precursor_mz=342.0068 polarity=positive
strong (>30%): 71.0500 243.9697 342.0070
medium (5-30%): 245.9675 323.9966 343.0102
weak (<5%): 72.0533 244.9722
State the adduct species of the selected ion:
[M+H]+
Predicted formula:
C10H11BrF3N3O2
Top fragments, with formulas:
323.9966 C10H10BrF3N3O+; 243.9697 C5H6BrF3N3+; 71.0500 C4H7O+
What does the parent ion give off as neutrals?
H2O (water) to 323.9966
Any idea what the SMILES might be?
O=C(Nc1nn(CC(F)(F)F)cc1Br)C1CCCO1
Instrument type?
Bruker timsTOF Pro 2
Collision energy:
20 eV
CCS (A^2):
159.9
